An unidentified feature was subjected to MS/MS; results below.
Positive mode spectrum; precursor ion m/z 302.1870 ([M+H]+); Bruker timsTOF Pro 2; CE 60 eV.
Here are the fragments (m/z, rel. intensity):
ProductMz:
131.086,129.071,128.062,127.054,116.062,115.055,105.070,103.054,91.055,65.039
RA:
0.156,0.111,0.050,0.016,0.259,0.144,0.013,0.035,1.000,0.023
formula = C17H23N3O2
smiles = C1CN(C(=O)C2(c3ccccc3C)CC2)CCN1CC(N)=O
